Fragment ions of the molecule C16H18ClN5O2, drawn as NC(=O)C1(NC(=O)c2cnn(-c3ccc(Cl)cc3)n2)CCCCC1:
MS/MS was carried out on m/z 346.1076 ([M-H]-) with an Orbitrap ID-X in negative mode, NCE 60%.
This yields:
S, 30-100%: [126.011, 151.006]
M, 5-30%: [41.998 [CNO-], 115.030]
W, 0-5%: [167.082, 178.017 [C8H5ClN3-]]
